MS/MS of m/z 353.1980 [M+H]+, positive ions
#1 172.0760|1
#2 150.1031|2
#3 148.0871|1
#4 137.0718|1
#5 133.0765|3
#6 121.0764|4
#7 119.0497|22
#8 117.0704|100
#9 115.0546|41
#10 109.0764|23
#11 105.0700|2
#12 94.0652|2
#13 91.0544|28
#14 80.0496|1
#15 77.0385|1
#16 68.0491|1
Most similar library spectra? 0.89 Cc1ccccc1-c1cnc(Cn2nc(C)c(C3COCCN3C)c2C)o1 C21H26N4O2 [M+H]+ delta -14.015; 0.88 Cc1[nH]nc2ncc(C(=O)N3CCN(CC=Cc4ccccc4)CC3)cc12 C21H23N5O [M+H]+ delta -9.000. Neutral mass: 352.1899. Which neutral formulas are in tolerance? C13H24N10S (+0.3 ppm), C12H26ClFN8O (+1.4 ppm), C20H24N4O2 (+2.3 ppm); 40 CHNOPSFCl formulas within 10 ppm. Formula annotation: C20H24N4O2. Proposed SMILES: Cc1ccc(-c2cnc(CNC3CCOC3c3cn(C)nc3C)o2)cc1. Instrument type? Bruker timsTOF Pro 2. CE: 60 eV. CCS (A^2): 190.7.
